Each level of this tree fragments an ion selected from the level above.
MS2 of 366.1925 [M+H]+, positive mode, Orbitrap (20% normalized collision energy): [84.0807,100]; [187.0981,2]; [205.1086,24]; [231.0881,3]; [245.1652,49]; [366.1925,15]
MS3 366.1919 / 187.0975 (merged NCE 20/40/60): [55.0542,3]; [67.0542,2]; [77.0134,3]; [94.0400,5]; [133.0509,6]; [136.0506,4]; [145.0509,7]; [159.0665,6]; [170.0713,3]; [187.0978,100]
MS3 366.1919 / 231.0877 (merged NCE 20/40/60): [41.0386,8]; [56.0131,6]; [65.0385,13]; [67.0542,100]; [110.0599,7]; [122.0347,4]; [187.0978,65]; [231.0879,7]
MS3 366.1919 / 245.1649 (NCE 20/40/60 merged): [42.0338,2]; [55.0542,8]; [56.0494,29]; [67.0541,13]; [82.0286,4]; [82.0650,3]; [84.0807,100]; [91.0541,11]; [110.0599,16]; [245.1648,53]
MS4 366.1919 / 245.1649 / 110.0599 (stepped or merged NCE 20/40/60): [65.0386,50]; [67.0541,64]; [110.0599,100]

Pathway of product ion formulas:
C20H24N5O2+, minus C10H13NO2 gives C10H11N4+
C20H24N5O2+, minus C9H13N gives C11H11N4O2+
C20H24N5O2+, minus C5H3N3O gives C15H21N2O+, minus C9H13N gives C6H8NO+
Formula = C20H23N5O2
Smiles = N#Cc1nccnc1OC1CCCN(C(=O)NCCCc2ccccc2)C1
